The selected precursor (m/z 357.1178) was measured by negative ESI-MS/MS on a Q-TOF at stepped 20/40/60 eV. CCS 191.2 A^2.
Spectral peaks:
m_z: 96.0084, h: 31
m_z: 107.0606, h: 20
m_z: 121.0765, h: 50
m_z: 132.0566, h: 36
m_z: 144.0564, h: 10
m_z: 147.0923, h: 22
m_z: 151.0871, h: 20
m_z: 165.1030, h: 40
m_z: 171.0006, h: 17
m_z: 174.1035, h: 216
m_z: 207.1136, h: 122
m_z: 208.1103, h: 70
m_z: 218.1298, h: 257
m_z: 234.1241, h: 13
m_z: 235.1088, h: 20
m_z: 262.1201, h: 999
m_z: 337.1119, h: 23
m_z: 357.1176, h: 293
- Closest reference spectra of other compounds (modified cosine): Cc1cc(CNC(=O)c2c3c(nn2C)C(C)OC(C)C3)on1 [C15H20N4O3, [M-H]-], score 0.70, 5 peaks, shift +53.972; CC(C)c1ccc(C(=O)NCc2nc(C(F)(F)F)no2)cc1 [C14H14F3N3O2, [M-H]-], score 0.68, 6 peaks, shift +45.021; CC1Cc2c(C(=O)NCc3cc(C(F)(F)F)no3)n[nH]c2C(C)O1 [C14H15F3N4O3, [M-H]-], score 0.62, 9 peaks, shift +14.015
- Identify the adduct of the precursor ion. [M-H]-
- State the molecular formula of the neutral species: C15H17F3N4O3
- Annotated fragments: 207.1136 C11H15N2O2-, 174.1035 C10H12N3-, 165.1030 C9H13N2O-, 132.0566 C7H6N3-, 121.0765 C7H9N2-
- Best-matching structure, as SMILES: c1(CNC(=O)c2c3c(nn2C)C(C)OC(C)C3)cc(C(F)(F)F)no1
